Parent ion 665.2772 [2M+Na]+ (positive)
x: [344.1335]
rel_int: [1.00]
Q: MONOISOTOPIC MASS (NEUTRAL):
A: 321.1437
Q: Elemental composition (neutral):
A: C14H19N5O4
Q: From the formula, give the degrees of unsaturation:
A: 8
Q: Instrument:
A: Bruker timsTOF Pro 2
Q: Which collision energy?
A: 20 eV
Q: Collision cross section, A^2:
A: 261.0
